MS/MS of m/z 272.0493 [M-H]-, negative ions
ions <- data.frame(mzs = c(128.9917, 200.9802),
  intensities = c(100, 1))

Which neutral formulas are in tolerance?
C11H13FNO4P (-0.2 ppm), C12H13ClFNO3 (-0.8 ppm), C11H10F3N3S (+6.7 ppm); 35 CHNOPSFCl formulas within 10 ppm
Molecular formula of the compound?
C12H13ClFNO3
Elemental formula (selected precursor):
C12H12ClFNO3-
Product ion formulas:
128.9917 C6H3ClF-
Functional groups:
carboxylic acid; amide; benzene ring; aryl fluoride; aryl chloride
Which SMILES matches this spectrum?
CCN(CCC(=O)O)C(=O)c1cc(Cl)ccc1F
Name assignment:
3-[1-(5-chloro-2-fluorophenyl)-N-ethylformamido]propanoic acid
Instrument:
Bruker timsTOF Pro 2
Which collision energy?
40 eV
Collision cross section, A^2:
171.0
